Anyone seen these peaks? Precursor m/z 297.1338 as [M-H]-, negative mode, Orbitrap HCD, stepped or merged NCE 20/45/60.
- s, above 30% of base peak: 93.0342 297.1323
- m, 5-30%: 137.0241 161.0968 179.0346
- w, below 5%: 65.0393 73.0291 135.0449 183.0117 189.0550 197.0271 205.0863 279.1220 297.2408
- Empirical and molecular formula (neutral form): C15H22O6
- Write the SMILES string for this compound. CC(O)(CO)CCCC(C)(O)c1ccc(C(=O)O)cc1O
- What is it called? 3-hydroxy-4-(2,6,7-trihydroxy-6-methylheptan-2-yl)benzoic acid
